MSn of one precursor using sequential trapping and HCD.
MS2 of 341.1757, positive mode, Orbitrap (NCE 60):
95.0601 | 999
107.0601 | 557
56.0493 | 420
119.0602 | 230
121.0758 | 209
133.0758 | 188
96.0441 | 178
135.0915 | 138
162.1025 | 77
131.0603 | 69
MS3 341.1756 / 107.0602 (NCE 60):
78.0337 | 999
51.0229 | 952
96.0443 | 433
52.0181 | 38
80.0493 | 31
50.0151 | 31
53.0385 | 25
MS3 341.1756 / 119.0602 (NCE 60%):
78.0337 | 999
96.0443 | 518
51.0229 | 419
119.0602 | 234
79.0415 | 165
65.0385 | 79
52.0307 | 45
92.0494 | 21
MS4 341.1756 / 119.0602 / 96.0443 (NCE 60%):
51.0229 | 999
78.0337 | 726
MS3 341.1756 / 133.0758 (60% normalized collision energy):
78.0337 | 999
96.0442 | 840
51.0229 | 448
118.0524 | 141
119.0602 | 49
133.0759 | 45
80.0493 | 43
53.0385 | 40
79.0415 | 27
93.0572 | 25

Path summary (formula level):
C22H21N4+, minus C16H14N2 gives C6H7N2+
C22H21N4+, minus C15H14N2 gives C7H7N2+
C22H21N4+, minus C14H12N2 gives C8H9N2+
1. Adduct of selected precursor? [M+H]+
2. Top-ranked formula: C22H20N4
3. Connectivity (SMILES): c1(N2CCN(N=C3c4ccccc4-c4ccccc43)CC2)ccccn1
